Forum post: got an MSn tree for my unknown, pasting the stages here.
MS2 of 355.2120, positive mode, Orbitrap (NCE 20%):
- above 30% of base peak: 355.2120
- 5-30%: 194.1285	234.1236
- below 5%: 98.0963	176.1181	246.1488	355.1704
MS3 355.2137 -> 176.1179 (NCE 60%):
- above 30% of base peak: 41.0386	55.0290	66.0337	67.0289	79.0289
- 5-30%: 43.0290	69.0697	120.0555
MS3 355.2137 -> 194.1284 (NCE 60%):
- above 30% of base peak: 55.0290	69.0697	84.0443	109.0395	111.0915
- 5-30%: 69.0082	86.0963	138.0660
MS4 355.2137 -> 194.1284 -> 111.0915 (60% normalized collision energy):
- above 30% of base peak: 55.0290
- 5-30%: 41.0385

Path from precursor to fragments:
C20H27N4O2+ -(C10H13NO2)-> C10H14N3+
C20H27N4O2+ -(C10H11NO)-> C10H16N3O+
ADDUCT	[M+H]+
FORMULA	C20H26N4O2
SMILES	Cc1cccc(N(C)C(=O)Cn2c(N3CCCCC3)nc(C)cc2=O)c1
NAME	N-METHYL-2-[4-METHYL-6-OXO-2-(PIPERIDIN-1-YL)-1,6-DIHYDROPYRIMIDIN-1-YL]-N-(3-METHYLPHENYL)ACETAMIDE
